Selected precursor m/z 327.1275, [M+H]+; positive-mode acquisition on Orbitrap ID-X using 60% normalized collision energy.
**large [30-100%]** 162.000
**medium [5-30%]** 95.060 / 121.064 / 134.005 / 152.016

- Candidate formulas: C17H18N4OS (+0.3 ppm), C9H20ClFN8S (-0.6 ppm), C13H21ClF2N2O3 (-2.0 ppm), C14H19FN4O2S (-3.2 ppm); 24 CHNOPSFCl formulas within 5 ppm
- What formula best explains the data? C17H18N4OS
- 2D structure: Cn1cc(C2CCCN(C(=O)c3ccc4ncsc4c3)C2)cn1
